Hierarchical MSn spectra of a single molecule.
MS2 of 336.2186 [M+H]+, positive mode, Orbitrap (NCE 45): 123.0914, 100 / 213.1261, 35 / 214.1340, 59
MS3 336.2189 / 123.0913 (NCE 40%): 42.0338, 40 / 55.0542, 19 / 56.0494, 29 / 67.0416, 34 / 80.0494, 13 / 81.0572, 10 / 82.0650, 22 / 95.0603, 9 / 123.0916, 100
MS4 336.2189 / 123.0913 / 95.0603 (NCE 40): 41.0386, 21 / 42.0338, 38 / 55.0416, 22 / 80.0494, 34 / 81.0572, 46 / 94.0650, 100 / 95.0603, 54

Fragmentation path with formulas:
C20H26N5+, minus C13H15N3 gives C7H11N2+, minus C2H4 gives C5H7N2+
Which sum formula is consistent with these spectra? C20H25N5. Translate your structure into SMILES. Cc1cc(C(C)Nc2ccc(-c3cn4c(n3)CCCC4)cc2)nn1C.
